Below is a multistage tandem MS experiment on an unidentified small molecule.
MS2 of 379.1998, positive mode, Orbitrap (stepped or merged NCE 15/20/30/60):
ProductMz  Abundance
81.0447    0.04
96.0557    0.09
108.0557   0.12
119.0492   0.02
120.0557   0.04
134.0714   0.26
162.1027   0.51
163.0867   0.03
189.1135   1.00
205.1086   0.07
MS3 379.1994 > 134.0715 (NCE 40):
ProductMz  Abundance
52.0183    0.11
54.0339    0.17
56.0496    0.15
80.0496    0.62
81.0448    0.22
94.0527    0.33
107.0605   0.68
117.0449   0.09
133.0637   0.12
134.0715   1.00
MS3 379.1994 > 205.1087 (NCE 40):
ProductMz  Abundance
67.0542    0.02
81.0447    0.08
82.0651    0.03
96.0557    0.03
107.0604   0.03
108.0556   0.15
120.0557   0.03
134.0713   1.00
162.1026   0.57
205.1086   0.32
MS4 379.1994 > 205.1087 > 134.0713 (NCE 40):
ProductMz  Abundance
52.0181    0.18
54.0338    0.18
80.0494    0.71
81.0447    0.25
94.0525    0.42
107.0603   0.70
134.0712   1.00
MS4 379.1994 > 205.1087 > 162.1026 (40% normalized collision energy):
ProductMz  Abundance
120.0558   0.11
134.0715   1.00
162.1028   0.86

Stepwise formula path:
C19H23N8O+ -(C12H15N5O)-> C7H8N3+
C19H23N8O+ -(C9H10N4)-> C10H13N4O+ -(C3H5NO)-> C7H8N3+
C19H23N8O+ -(C9H10N4)-> C10H13N4O+ -(CHNO)-> C9H12N3+
- Name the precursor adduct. [M+H]+
- Formula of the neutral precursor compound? C19H22N8O
- Suggested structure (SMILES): Cc1ccc(-c2nnn(CC(=O)NC3CCCN(c4cccnn4)C3)n2)cc1
- Name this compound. 2-[5-(4-methylphenyl)-2H-1,2,3,4-tetrazol-2-yl]-N-[1-(pyridazin-3-yl)piperidin-3-yl]acetamide
